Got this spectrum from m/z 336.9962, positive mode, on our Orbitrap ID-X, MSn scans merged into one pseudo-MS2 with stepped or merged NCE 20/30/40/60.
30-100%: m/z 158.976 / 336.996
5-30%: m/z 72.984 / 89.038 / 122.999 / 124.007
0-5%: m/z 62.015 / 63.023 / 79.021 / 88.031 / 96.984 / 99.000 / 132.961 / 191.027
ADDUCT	[M+H]+
CANDIDATE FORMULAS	C8H3F3N6O4S (+0.2 ppm), C15H10Cl2N2OS (-0.5 ppm), C10H9FN2O6S2 (+0.9 ppm), C18H5FO4S (-1.0 ppm), C12H8Cl2F2N2O3 (+2.7 ppm); 56 CHNOPSFCl formulas within 5 ppm
FORMULA	C15H10Cl2N2OS
FRAGMENTS	158.976 C7H5Cl2+; 124.007 C7H5Cl+; 122.999 C7H4Cl+; 89.038 C7H5+
SMILES	O=c1ccc(-c2cccs2)nn1Cc1ccc(Cl)c(Cl)c1
